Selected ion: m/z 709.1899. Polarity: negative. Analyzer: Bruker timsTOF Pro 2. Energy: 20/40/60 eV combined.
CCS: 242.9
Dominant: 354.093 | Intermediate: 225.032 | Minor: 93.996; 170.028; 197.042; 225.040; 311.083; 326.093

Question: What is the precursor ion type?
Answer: [2M-H]-
Question: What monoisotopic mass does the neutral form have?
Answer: 355.0991
Question: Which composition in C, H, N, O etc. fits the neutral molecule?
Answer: C18H17N3O3S
Question: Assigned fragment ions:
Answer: 225.032 C9H9N2O3S-
Question: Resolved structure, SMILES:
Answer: CNS(=O)(=O)c1cccc(CNC(=O)c2ccc3ccccc3n2)c1
